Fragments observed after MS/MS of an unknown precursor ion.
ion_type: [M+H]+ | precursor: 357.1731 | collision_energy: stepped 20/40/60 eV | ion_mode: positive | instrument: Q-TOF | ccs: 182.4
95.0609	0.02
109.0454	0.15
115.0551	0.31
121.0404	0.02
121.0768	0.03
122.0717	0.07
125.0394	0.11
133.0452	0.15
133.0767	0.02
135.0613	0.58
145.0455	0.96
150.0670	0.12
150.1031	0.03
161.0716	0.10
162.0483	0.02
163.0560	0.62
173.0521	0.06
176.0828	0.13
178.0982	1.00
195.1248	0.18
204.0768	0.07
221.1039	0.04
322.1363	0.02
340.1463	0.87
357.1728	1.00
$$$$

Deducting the [M+H]+ adduct from the precursor gives 357.1731 - 1.0073 = 356.1658 Da.
Note: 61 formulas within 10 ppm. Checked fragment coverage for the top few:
C16H22F2N4O3 -0.5 ppm, 97%
C12H21FN10S +0.8 ppm, 94%
C19H21FN4O2 +2.7 ppm, 100%
Given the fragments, C19H21FN4O2 is the most plausible formula (+2.7 ppm; RDBE 11).
MS2 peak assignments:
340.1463 C19H19FN3O2+, loss of ammonia (H3N)
221.1039 C10H13N4O2+, loss of C9H9F
204.0768 C10H10N3O2+, loss of C9H12FN
163.0560 C10H8FO+, loss of C9H14N4O
145.0455 C10H6F+, loss of C9H16N4O2
135.0613 C9H8F+, loss of C10H14N4O2
133.0452 C9H6F+, loss of C10H16N4O2
122.0717 C6H8N3+, loss of C13H14FNO2
109.0454 C7H6F+, loss of C12H16N4O2; fluorobenzyl
Substructures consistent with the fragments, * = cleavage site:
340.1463 *C(=O)c1c[nH]c(C2CCN(C(=O)C3CC3c3ccccc3F)CC2)n1
221.1039 *C(=O)N1CCC(c2nc(C(N)=O)c[nH]2)CC1
204.0768 *C(=O)c1c[nH]c(C2CCN(C(*)=O)CC2)n1
163.0560 *C(=O)C1CC1c1ccccc1F
Formula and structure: C19H21FN4O2; NC(=O)c1c[nH]c(C2CCN(C(=O)C3CC3c3ccccc3F)CC2)n1
